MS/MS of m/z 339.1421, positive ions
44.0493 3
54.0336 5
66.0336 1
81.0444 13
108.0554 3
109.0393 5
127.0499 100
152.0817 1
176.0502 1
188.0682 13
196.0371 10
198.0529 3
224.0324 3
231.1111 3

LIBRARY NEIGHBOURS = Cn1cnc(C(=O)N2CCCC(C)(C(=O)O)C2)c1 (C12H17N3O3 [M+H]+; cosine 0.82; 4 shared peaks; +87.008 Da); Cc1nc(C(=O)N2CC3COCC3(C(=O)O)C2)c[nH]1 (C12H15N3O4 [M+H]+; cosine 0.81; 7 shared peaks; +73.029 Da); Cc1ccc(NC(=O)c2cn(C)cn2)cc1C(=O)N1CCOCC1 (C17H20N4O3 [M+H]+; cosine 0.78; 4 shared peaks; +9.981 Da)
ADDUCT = [M+H]+
FORMULA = C16H17F3N4O
PRECURSOR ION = C16H18F3N4O+
GROUPS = amide; aniline nitrogen; benzene ring; piperazine; imidazole; trifluoromethyl
SMILES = c1ccc(N2CCN(C(=O)c3cnc(C)[nH]3)CC2)cc1C(F)(F)F
INSTRUMENT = Orbitrap ID-X
COLLISION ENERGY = 60% (normalized)
